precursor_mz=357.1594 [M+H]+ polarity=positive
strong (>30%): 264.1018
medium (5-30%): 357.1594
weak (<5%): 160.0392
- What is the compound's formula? C23H20N2O2
- Elemental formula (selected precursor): C23H21N2O2+
- Write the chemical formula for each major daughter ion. 264.1018 C17H14NO2+
- What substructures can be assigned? lactam; aniline nitrogen; benzene ring
- Can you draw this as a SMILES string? c1ccccc1N1C(=O)c2ccccc2NC1c1ccc2c(c1)CC(C)O2
- Which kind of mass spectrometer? Orbitrap ID-X
- Energy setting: NCE 20%
